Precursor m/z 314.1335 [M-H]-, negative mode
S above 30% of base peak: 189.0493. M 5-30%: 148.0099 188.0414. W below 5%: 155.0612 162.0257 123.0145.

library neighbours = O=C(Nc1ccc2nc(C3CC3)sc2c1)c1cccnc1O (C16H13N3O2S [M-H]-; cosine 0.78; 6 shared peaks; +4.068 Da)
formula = C17H21N3OS
precursor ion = C17H20N3OS-
smiles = O=C(CCC1CCNC1)Nc1ccc2nc(C3CC3)sc2c1
instrument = Orbitrap ID-X
collision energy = NCE 60%
